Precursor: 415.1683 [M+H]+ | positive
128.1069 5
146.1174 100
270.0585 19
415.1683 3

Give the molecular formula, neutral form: C22H26N2O4S. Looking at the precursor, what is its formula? C22H27N2O4S+. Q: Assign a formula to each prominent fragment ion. 270.0585 C15H12NO2S+, 146.1174 C7H16NO2+, 128.1069 C7H14NO+. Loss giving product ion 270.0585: C7H15NO2. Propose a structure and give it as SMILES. COCC1(O)CCN(C(=O)c2ccsc2NC(=O)c2ccc3c(c2)CCC3)CC1. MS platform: Orbitrap ID-X. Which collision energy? NCE 15%.
